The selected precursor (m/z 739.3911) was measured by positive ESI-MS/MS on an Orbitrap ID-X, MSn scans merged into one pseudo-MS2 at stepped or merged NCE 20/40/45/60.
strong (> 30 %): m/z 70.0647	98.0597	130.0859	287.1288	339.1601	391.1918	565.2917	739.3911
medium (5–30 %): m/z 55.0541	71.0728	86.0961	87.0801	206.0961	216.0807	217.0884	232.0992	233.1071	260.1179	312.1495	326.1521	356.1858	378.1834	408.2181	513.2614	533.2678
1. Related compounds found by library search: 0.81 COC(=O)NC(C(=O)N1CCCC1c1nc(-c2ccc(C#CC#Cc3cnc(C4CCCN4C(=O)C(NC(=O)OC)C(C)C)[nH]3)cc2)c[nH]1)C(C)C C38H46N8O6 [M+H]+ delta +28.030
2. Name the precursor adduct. [M+H]+
3. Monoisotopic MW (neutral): 738.3853
4. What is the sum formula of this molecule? C40H50N8O6
5. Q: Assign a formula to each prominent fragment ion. 339.1601 C22H19N4+, 287.1288 C18H15N4+, 70.0647 C4H8N+
6. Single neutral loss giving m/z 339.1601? C18H32N4O6
7. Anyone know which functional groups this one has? amide; methoxy; carbamate; benzene ring; pyrrolidine; imidazole
8. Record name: Daclatasvir
9. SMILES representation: COC(=O)NC(C(=O)N1CCCC1c1ncc(-c2ccc(-c3ccc(-c4cnc(C5CCCN5C(=O)C(NC(=O)OC)C(C)C)[nH]4)cc3)cc2)[nH]1)C(C)C
